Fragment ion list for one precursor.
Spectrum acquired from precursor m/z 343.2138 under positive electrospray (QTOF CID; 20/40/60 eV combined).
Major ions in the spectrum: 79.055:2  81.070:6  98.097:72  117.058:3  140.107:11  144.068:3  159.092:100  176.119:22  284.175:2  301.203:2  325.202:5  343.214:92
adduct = [M+H]+
neutral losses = H2O (water) to 325.202
formula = C19H26N4O2
rdbe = 9
groups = amide; benzene ring; imidazole
smiles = CC(=O)NC1(C(=O)NCc2nc3cc(C)ccc3n2C)CCCCC1
